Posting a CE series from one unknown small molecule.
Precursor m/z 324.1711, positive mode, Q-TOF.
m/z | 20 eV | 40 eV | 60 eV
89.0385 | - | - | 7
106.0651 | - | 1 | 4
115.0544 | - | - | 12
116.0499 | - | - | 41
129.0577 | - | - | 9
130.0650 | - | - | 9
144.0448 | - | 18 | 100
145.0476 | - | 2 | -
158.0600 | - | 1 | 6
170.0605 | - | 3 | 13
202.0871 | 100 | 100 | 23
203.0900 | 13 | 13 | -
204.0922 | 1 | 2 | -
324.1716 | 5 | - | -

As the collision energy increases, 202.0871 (C12H12NO2+) gives way to 144.0448 (C9H6NO+) as the dominant ion.
Q: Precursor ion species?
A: [M+H]+
Q: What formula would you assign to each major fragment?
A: 202.0871 C12H12NO2+, 170.0605 C11H8NO+, 144.0448 C9H6NO+, 116.0499 C8H6N+, 115.0544 C9H7+
Q: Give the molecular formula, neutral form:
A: C19H21N3O2
Q: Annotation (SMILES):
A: COCCn1cc(C(=O)NC(C)c2ccccn2)c2ccccc21
